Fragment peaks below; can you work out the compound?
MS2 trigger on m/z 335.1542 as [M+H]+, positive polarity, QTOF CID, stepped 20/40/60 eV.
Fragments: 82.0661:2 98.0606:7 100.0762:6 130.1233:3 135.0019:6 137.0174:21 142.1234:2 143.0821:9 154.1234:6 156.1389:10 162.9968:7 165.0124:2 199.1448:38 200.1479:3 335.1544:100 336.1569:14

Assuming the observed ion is [M+H]+, M is 335.1542 - 1.0073 = 334.1469 Da.
At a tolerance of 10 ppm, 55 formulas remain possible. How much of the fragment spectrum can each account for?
C13H23FN4O3S -1.7 ppm, 78%
C16H22N4O2S +1.7 ppm, 89%
C15H24ClFN2O3 +2.9 ppm, 82%
The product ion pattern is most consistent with C16H22N4O2S (mass error +1.7 ppm, RDBE 8).
Fragments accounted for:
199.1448 C10H19N2O2+, loss of C6H4N2S
162.9968 C7H3N2OS+, loss of C9H20N2O
156.1389 C9H18NO+, loss of C7H5N3OS
154.1234 C9H16NO+, loss of C7H7N3OS
143.0821 C6H11N2O2+, loss of C10H12N2S
137.0174 C6H5N2S+, loss of C10H18N2O2
135.0019 C6H3N2S+, loss of C10H20N2O2
100.0762 C5H10NO+, loss of C11H13N3OS; methylene-morpholinium
98.0606 C5H8NO+, loss of C11H15N3OS
Substructures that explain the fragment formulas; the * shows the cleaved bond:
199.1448 *C(=O)NCC1CN(CC(C)C)CCO1
162.9968 *C(=O)c1nc2cccnc2s1
156.1389 *CC1CN(CC(C)C)CCO1
154.1234 *CC1CN(CC(C)C)CCO1
Assigned: N-{[4-(2-methylpropyl)morpholin-2-yl]methyl}-[1,3]thiazolo[5,4-b]pyridine-2-carboxamide / C16H22N4O2S / O=C(NCC1CN(CC(C)C)CCO1)c1nc2cccnc2s1
